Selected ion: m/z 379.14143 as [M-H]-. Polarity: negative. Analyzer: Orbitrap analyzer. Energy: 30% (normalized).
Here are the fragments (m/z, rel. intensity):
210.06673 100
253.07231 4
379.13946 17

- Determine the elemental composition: C20H20N4O4
- Compound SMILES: O=C(NC1CCCCC1C(=O)O)c1c[nH]n2c(=O)cc(-c3ccccc3)nc12
